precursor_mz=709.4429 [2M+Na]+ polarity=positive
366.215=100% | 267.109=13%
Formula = C20H29N3O2
Fragments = 366.215 C20H29N3NaO2+
Instrument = Bruker timsTOF Pro 2
Collision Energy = stepped 20/40/60 eV
Ccs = 262.3
